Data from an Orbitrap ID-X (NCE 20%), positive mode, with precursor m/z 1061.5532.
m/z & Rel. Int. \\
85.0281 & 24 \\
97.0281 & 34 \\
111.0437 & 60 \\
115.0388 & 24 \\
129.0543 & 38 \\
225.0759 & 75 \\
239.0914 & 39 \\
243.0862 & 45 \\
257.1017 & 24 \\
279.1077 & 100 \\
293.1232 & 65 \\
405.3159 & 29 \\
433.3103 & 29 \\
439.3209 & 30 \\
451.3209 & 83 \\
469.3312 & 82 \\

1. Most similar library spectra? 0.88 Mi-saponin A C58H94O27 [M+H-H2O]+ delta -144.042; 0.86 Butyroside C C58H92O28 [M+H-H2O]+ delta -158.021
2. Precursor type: [M+H]+
3. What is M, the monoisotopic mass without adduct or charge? 1060.5454
4. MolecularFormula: C52H84O22
5. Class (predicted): Lipids and lipid-like molecules > Prenol lipids > Triterpenoids
6. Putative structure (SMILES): CC12CC(O)C3C(C)(CO)C(O)C(O)CC3(C)C1CC=C1C3CC(C)(C)CCC3(C(=O)OC3OCC(O)C(O)C3OC3OC(C)C(OC4OCC(O)C(OC5OC(C)C(O)C(O)C5O)C4O)C(O)C3O)CCC12C
